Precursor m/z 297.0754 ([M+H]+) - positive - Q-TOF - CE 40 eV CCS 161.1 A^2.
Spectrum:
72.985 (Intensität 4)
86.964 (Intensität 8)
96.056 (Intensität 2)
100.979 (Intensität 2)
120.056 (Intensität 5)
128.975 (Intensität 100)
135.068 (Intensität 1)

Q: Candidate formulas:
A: C7H16ClF3N4OS (-1.4 ppm), C12H13ClN4O3 (+1.7 ppm), C10H12N6O3S (-3.5 ppm), C15H17FOS2 (-8.0 ppm); 58 CHNOPSFCl formulas within 10 ppm
Q: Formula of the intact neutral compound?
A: C12H13ClN4O3
Q: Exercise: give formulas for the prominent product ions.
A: 128.975 C5H2ClO2+; 120.056 C6H6N3+; 72.985 C3H2Cl+
Q: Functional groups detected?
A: amide; methoxy; pyrrolidine; furan; aryl chloride
Q: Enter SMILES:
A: C1C(OC)CC(c2ncn[nH]2)N1C(=O)c1ccoc1Cl
